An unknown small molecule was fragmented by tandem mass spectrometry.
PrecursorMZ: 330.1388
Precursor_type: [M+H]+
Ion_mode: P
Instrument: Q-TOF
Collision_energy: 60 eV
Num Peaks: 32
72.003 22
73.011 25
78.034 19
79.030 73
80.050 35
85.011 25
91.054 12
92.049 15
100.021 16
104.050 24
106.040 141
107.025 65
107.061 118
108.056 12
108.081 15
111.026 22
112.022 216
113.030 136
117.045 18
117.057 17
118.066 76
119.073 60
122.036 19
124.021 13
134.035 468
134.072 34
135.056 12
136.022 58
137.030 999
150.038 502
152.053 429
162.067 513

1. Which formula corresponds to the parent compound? C16H19N5OS
2. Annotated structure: Cc1csc(C(NC(=O)Nc2cnc(C3CC3)nc2)C2CC2)n1
